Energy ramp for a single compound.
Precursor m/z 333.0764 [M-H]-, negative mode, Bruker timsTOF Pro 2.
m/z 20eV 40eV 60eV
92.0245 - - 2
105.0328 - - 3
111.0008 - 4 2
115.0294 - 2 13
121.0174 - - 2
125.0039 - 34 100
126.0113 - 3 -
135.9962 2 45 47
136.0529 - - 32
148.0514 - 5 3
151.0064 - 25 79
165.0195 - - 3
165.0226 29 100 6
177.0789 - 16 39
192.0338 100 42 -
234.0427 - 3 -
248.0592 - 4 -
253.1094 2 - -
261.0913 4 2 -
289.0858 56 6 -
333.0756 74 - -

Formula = C15H15ClN4O3
Smiles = C(=O)(c1nn(-c2cccc(Cl)c2)nc1C)N1CCCC1C(=O)O
Name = (2S)-1-[2-(3-chlorophenyl)-5-methyl-2H-1,2,3-triazole-4-carbonyl]pyrrolidine-2-carboxylic acid
